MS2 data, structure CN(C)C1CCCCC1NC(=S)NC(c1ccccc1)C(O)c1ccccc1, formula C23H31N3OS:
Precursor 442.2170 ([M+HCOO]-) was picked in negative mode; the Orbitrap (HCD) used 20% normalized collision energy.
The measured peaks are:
290.1686	100	C16H24N3S-
396.2108	7	C23H30N3OS-
378.2002	5	C23H28N3S-
194.0967	3
